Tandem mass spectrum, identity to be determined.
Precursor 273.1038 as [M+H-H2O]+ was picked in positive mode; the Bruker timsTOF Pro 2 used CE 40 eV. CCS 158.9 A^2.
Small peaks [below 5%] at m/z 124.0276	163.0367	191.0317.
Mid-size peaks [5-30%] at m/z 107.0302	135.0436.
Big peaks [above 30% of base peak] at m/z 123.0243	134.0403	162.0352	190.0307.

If [M+H-H2O]+ is correct, the neutral compound is 273.1038 + 17.0033 = 290.1071 Da.
10 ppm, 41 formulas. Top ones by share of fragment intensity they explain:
C8H15FN8OS -0.9 ppm, 96%
C15H15FN2O3 +1.4 ppm, 97%
C9H16FN6O2P +5.0 ppm, 97%
Result: C15H15FN2O3 (+1.4 ppm, RDBE 9). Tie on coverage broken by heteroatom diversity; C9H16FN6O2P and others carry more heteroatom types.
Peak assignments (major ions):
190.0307 C10H5FNO2+, loss of C5H9N
162.0352 C9H5FNO+, loss of C6H9NO
134.0403 C8H5FN+, loss of C7H9NO2
Pieces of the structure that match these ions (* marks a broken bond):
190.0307 *C(=O)c1ncoc1-c1ccc(F)cc1
162.0352 *c1ncoc1-c1ccc(F)cc1
Formula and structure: C15H15FN2O3; c1(C(=O)NC2CCCC2O)ncoc1-c1ccc(F)cc1
